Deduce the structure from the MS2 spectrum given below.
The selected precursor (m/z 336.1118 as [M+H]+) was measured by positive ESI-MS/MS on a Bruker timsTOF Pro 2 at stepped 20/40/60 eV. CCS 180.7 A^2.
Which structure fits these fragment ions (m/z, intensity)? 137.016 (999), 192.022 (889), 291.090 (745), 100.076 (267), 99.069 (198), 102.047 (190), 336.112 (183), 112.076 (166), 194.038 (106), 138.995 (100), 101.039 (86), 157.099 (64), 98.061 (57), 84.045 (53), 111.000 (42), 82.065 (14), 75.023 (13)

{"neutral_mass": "335.1037", "fragments": "291.090 C15H16ClN2O2+; 192.022 C10H7ClNO+; 100.076 C5H10NO+", "neutral_losses": "CH3NO (formamide (or NH3 + CO)) to 291.090", "diagnostic_ions": "100.076 = methylene-morpholinium", "formula": "C16H18ClN3O3", "rdbe": "9", "groups": "amide; tertiary amine; benzene ring; morpholine; aryl chloride", "smiles": "CC1OCCN(Cc2ncc(-c3cccc(Cl)c3)o2)C1C(N)=O"}
